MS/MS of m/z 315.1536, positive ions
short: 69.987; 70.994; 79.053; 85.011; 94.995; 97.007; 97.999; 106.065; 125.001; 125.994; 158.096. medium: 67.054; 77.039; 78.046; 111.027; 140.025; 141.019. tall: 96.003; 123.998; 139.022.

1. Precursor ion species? [M+H]+
2. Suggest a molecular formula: C18H22N2OS
3. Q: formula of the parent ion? C18H23N2OS+
4. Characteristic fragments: 77.039 = phenyl
5. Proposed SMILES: CCc1ccc(C(=O)NCC2CCN(c3ccccc3)C2)s1
6. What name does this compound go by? 5-ethyl-N-[(1-phenylpyrrolidin-3-yl)methyl]thiophene-2-carboxamide
7. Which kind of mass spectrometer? Bruker timsTOF Pro 2
8. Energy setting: 60 eV
9. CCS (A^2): 175.9
